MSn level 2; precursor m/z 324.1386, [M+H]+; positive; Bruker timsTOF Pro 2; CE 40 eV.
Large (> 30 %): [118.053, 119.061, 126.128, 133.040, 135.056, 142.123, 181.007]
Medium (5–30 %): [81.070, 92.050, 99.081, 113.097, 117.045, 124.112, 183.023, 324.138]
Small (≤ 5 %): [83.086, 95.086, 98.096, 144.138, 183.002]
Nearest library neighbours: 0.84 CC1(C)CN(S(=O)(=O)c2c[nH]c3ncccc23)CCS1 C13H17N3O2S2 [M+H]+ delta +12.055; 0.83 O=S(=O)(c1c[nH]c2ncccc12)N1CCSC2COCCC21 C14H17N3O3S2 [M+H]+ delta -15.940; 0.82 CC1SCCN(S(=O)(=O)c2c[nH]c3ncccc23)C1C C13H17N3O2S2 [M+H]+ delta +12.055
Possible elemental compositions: C13H26NO4PS (-2.1 ppm), C15H21N3O3S (+3.0 ppm), C7H20ClF2N7O3 (+9.0 ppm), C14H20F3NO4 (-9.7 ppm); 42 CHNOPSFCl formulas within 10 ppm
Composition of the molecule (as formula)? C15H21N3O3S
Ion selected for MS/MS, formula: C15H22N3O3S+
MS2 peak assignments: 181.007 C7H5N2O2S+; 142.123 C8H16NO+; 126.128 C8H16N+; 124.112 C8H14N+; 119.061 C7H7N2+; 118.053 C7H6N2+; 117.045 C7H5N2+; 113.097 C7H13O+
Loss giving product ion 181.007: C8H17NO
Q: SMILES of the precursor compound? c12ncccc1c(S(=O)(=O)N1CCC(O)CC(C)(C)C1)c[nH]2
